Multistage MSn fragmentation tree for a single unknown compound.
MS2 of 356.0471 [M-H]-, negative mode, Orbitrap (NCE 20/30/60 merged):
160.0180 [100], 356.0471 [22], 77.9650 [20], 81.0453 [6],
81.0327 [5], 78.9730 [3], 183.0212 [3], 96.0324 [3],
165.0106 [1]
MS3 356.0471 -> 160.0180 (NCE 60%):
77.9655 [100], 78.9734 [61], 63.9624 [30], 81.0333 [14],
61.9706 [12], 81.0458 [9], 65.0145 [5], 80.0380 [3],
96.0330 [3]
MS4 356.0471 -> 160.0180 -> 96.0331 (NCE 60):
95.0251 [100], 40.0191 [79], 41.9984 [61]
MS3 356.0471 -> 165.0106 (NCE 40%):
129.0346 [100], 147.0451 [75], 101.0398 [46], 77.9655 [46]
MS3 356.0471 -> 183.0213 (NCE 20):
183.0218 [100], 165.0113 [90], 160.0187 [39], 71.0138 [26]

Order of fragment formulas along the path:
C14H15ClN3O4S- -(C10H9ClO2)-> C4H6N3O2S-
C14H15ClN3O4S- -(C5H9N3O3S)-> C9H6ClO-
C14H15ClN3O4S- -(C5H7N3O2S)-> C9H8ClO2-
FORMULA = C14H16ClN3O4S
SMILES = Cn1cnc(S(=O)(=O)NCC(Cc2ccccc2Cl)C(=O)O)c1
